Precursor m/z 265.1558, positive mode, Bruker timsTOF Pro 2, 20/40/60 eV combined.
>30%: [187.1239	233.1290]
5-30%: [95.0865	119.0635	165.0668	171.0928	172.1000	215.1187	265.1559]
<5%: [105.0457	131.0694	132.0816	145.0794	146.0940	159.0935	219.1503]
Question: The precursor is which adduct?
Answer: [M+H]+
Question: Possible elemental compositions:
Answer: C7H20N8OS (+1.7 ppm), C14H20N2O3 (+4.3 ppm), C14H20F4 (-6.0 ppm), C9H21ClN6O (+7.5 ppm); 12 CHNOPSFCl formulas within 10 ppm
Question: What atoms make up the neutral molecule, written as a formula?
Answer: C14H20N2O3
Question: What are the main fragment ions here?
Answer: 233.1290 C13H17N2O2+; 215.1187 C13H15N2O+; 187.1239 C12H15N2+; 171.0928 C11H11N2+; 165.0668 C8H9N2O2+
Question: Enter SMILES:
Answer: COC1(C)CCCN(c2cccc(C(=O)O)n2)CC1
